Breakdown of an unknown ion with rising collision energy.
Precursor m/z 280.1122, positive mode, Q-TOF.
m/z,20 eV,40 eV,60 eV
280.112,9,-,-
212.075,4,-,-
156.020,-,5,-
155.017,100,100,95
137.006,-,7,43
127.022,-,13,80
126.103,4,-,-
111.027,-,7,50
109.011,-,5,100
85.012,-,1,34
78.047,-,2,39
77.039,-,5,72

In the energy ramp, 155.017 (C7H7O2S+) starts as the base peak and 109.011 (C6H5S+) ends as it.
adduct: [M+H]+
fragments: 155.017 C7H7O2S+, 137.006 C7H5OS+, 127.022 C6H7OS+, 111.027 C6H7S+, 109.011 C6H5S+, 85.012 C4H5S+
formula: C13H17N3O2S
smiles: Cc1sc(C(=O)O)cc1CN(C)CCn1cccn1
